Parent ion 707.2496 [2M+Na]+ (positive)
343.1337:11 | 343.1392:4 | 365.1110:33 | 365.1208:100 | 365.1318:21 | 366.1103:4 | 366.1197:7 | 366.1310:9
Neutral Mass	342.1304
Formula	C15H17F3N4O2
Precursor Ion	C30H34F6N8NaO4+
Instrument	Bruker timsTOF Pro 2
Collision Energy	20 eV
Ccs	255.7
